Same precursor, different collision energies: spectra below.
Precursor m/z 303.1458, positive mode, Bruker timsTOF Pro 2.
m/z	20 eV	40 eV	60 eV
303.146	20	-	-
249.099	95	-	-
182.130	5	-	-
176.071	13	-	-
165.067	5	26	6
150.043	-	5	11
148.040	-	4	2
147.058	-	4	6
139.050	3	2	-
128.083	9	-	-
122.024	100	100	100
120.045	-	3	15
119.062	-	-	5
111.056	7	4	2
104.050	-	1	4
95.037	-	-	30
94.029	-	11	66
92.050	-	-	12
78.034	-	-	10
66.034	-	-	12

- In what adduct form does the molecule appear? [M+H]+
- Based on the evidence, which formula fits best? C15H18N4O3
- Inferred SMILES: Cc1noc(C(C)NC(=O)c2ccc(OCC3CC3)nc2)n1
